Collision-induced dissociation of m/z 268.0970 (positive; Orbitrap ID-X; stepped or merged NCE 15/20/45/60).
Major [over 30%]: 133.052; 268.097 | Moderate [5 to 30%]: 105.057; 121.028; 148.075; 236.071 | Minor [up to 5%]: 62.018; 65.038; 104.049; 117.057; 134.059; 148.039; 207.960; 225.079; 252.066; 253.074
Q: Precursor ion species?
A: [M+H]+
Q: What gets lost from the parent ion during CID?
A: CH4O (methanol) to 236.071
Q: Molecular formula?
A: C16H13NO3
Q: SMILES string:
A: COc1cccc(-c2cc(=O)c3ccccc3o2)c1N
Q: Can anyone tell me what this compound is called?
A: 2-(2-amino-3-methoxyphenyl)-4H-1-benzopyran-4-one
Q: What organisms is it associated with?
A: Pestalotiopsis neglecta
